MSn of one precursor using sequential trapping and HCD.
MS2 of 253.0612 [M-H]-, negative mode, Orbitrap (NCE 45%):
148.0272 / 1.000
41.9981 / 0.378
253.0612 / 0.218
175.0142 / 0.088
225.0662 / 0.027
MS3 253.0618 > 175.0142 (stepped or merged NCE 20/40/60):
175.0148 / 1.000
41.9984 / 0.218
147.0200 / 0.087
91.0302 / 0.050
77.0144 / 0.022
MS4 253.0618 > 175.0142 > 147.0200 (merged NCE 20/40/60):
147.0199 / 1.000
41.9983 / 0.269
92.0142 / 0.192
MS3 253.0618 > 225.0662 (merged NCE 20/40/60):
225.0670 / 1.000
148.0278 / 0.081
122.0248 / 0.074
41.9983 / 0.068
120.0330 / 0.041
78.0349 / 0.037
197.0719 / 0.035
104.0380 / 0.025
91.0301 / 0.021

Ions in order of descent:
C14H9N2O3- -(C6H6)-> C8H3N2O3- -(CO)-> C7H3N2O2-
C14H9N2O3- -(CO)-> C13H9N2O2-
formula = C14H10N2O3
smiles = [nH]1c(=O)oc2ccc(NC(=O)c3ccccc3)cc12
